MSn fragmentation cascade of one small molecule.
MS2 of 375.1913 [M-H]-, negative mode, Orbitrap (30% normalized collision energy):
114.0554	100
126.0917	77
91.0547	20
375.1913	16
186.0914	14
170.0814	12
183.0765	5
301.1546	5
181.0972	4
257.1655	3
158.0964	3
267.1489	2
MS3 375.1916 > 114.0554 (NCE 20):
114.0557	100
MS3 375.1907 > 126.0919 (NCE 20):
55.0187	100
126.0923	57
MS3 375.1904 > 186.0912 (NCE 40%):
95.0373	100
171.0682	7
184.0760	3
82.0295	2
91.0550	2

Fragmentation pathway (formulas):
C20H27N2O5- -(C15H19NO3)-> C5H8NO2-
C20H27N2O5- -(C13H15NO4)-> C7H12NO-
C20H27N2O5- -(C8H15NO4)-> C12H12NO-
Composition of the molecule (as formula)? C20H28N2O5. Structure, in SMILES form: CCOC(=O)C(CCc1ccccc1)NC(C)C(=O)N1CCCC1C(=O)O. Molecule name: enalapril.
